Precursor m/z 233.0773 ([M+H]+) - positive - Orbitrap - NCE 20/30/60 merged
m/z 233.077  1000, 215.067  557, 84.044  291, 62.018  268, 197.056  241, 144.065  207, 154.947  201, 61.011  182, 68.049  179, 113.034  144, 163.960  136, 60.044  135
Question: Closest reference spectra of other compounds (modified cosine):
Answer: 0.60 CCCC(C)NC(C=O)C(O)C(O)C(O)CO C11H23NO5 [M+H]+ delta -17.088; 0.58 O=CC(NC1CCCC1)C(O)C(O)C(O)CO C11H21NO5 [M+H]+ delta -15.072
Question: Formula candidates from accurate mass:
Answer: C6H12ClF3N4 (-1.0 ppm), C8H12N2O6 (+2.1 ppm), C6H14F2N2O3S (+3.0 ppm), C9H8N6O2 (-3.7 ppm), C11H11F3O2 (-4.7 ppm); 8 CHNOPSFCl formulas within 5 ppm
Question: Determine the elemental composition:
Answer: C8H12N2O6
Question: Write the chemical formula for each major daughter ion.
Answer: 215.067 C8H11N2O5+; 197.056 C8H9N2O4+; 144.065 C6H10NO3+; 113.034 C4H5N2O2+; 84.044 C4H6NO+; 68.049 C4H6N+; 60.044 C2H6NO+
Question: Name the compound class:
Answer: Carboxylic acids and derivatives / Amino acids, peptides, and analogues
Question: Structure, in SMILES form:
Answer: O=C1NC2C(O)C(O)C(O)C(CO)N2C1=O
Question: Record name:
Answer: kifunensine
Question: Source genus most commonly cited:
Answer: Kitasatospora
